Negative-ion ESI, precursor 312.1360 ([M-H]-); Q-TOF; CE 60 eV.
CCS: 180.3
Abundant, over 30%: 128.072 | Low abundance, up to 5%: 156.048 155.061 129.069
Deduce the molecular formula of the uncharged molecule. C17H19N3O3. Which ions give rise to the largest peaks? 128.072 C6H10NO2-. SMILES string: O=C(O)C1CCN(C(=O)Cc2ccc(-n3cccn3)cc2)CC1.
